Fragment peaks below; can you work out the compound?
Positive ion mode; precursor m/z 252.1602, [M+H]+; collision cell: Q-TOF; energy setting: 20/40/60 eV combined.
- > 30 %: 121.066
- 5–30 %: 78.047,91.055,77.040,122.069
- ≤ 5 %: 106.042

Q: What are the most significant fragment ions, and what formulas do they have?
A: 121.066 C8H9O+, 91.055 C7H7+, 78.047 C6H6+, 77.040 C6H5+
Q: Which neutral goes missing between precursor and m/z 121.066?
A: C6H13NO2
Q: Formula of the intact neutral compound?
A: C14H21NO3
Q: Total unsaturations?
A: 5
Q: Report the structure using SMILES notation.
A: COc1ccc(CNCC2(O)CCOCC2)cc1
